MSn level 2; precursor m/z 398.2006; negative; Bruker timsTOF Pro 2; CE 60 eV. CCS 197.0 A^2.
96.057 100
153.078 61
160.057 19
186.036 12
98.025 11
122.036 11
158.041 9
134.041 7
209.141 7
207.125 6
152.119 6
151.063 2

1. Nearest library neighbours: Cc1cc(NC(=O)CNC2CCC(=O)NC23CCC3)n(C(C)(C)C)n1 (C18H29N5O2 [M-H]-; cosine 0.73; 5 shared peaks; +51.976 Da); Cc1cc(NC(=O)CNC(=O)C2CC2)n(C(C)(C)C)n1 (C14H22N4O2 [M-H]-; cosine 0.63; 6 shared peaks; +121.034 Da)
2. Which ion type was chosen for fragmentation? [M-H]-
3. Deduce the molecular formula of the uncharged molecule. C21H26FN5O2
4. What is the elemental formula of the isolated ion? C21H25FN5O2-
5. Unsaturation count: 11
6. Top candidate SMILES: CC(=O)NC(Cc1c[nH]c2cc(F)ccc12)C(=O)Nc1cc(C)nn1C(C)(C)C
